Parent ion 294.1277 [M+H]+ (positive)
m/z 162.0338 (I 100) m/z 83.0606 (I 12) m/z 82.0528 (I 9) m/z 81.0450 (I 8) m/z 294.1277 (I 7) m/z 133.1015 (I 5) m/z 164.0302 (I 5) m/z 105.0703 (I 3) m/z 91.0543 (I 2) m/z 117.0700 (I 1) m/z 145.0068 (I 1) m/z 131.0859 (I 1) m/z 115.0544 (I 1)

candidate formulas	C12H13F2N7 (+1.3 ppm), C14H19N3O2S (+2.1 ppm), C15H20NO3P (+8.0 ppm), C11H23N3O2S2 (-9.4 ppm); 27 CHNOPSFCl formulas within 10 ppm
formula	C14H19N3O2S
fragments	83.0606 C4H7N2+; 82.0528 C4H6N2+; 81.0450 C4H5N2+
groups	sulfonamide, benzene ring, imidazole
smiles	Cc1cc(C)cc(C(C)NS(=O)(=O)c2cn(C)cn2)c1
instrument	Bruker timsTOF Pro 2
collision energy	20/40/60 eV combined
ccs	165.6
